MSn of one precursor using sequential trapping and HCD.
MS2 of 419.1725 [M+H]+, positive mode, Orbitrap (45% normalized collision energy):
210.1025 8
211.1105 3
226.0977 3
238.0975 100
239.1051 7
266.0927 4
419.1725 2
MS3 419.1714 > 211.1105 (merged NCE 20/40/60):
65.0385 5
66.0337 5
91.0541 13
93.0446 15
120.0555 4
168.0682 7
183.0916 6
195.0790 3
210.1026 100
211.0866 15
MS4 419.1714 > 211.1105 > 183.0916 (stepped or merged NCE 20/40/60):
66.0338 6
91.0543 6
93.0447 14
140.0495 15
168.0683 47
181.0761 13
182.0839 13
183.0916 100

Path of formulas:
C23H23N4O4+ -(C10H10NO4)-> C13H13N3+ -(CH2N)-> C12H11N2+
Write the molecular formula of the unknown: C23H22N4O4
Output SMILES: COc1ccc(OC)c(NC(=O)Cn2c(=O)n(-c3ccc(C)cc3)c3ncccc32)c1
Molecule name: N-(2,5-DIMETHOXYPHENYL)-2-[3-(4-METHYLPHENYL)-2-OXO-1H,2H,3H-IMIDAZO[4,5-B]PYRIDIN-1-YL]ACETAMIDE
